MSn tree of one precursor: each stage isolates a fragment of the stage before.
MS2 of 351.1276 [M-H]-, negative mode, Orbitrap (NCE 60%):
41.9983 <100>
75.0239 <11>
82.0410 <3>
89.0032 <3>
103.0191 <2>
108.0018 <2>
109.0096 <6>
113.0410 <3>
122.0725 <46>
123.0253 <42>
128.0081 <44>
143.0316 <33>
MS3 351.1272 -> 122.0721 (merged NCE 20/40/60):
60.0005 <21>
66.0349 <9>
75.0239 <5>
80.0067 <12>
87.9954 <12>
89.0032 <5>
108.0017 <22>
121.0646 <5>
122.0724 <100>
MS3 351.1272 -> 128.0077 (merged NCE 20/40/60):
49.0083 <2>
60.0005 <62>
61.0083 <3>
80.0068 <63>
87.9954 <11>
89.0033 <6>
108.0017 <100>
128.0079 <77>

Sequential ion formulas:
C16H17F2N4O3- -(C10H9F2NO3)-> C6H8N3-
C16H17F2N4O3- -(C10H15N4O2)-> C6H2F2O-
FORMULA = C16H18F2N4O3
SMILES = COc1ccc(F)c(C(=O)NCC2CCC(c3n[nH]c(C)n3)O2)c1F
